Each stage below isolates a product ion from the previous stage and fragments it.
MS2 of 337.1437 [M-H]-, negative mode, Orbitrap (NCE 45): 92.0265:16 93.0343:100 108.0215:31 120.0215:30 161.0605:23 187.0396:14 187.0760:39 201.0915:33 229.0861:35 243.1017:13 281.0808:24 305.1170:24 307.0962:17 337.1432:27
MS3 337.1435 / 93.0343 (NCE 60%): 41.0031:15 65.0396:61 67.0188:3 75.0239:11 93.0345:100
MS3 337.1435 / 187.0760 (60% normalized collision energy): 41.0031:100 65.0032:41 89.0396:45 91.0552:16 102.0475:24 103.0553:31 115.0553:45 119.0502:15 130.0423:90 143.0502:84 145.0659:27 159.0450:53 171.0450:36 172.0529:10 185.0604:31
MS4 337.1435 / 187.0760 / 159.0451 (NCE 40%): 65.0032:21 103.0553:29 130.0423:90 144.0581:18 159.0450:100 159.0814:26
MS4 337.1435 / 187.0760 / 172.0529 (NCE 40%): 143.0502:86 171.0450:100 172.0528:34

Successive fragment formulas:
C21H21O4-, minus C15H16O3 gives C6H5O-
C21H21O4-, minus C9H10O2 gives C12H11O2-, minus C2H4 gives C10H7O2-
C21H21O4-, minus C9H10O2 gives C12H11O2-, minus CH3 gives C11H8O2-
formula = C21H22O4
class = Linear 1,3-diarylpropanoids / Chalcones and dihydrochalcones
smiles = C=CC(C)(C)c1cc(C=CC(=O)c2ccc(OC)cc2)c(O)cc1O
